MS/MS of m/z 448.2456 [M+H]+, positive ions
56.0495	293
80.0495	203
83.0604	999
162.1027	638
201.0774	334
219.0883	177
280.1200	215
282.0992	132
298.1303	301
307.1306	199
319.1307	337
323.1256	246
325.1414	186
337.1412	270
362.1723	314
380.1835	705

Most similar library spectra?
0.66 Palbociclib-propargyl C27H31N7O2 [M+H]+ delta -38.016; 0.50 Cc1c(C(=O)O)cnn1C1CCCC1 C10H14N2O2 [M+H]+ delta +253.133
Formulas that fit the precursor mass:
C24H29N7O2 (+0.1 ppm), C17H39Cl2N5O4 (+0.9 ppm), C18H36F3N3O4S (+1.0 ppm), C18H34ClF4N5O (-1.1 ppm), C15H35ClFN7O5 (+2.5 ppm); 59 CHNOPSFCl formulas within 5 ppm
Formula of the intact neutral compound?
C24H29N7O2
Can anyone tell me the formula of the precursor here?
C24H30N7O2+
Interpret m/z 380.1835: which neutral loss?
C5H8
Hydrogen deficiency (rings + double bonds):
14
Notes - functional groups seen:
ketone, secondary amine, pyridine, piperazine, pyrimidine
SMILES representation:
CC(=O)c1c(C)c2cnc(Nc3ccc(N4CCNCC4)cn3)nc2n(C2CCCC2)c1=O
Name:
Palbociclib
Which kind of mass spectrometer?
Orbitrap ID-X
CE:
60% (normalized)
